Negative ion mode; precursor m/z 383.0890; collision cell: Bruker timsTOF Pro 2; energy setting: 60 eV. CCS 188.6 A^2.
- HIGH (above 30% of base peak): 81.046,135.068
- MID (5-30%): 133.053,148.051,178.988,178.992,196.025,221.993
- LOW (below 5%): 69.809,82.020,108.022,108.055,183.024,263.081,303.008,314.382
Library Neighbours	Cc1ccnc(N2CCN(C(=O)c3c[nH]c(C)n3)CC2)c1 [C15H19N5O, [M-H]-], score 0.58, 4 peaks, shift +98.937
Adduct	[M-H]-
Neutral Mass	384.0965
Formula	C17H16ClF3N4O
Rdbe	10
Smiles	O=C(NCc1nnc(C2CC2)n1C1CC1)c1cc(Cl)cc(C(F)(F)F)c1
